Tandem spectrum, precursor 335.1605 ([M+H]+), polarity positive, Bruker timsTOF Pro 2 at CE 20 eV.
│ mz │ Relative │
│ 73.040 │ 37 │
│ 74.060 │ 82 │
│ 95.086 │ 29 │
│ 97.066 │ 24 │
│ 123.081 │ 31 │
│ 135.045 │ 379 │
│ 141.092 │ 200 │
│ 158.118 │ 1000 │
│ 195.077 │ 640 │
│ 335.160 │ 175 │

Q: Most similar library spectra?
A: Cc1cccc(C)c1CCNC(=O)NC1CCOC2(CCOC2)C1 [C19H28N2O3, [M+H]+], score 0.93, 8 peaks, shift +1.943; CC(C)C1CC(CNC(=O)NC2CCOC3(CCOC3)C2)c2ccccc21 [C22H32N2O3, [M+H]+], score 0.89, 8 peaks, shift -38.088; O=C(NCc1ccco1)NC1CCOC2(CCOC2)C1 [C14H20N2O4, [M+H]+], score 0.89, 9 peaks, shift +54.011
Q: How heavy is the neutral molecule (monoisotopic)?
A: 334.1529
Q: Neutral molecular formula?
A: C17H22N2O5
Q: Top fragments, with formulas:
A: 195.077 C9H11N2O3+; 158.118 C8H16NO2+; 141.092 C8H13O2+; 135.045 C8H7O2+; 74.060 C3H8NO+
Q: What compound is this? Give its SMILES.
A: O=C(NCc1ccc2c(c1)OCO2)NC1CCOC2(CCOC2)C1
